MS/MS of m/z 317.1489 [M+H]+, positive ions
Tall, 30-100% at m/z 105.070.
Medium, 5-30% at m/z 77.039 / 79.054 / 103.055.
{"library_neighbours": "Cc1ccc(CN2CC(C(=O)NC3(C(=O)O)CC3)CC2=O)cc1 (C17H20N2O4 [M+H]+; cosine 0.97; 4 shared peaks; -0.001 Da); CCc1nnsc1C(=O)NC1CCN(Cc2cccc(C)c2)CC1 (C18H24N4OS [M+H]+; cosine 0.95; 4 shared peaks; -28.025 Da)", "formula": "C17H20N2O4", "diagnostic_ions": "77.039 = phenyl", "smiles": "CCOC(=O)CN(Cc1ccc(C)cc1)C(=O)c1cc(C)on1", "instrument": "Bruker timsTOF Pro 2", "collision_energy": "60 eV", "ccs": "178.8"}
